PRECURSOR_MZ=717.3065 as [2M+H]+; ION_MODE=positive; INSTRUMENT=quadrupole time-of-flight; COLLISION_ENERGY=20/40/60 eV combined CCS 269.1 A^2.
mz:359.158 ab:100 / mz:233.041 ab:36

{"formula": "C20H20F2N2O2"}
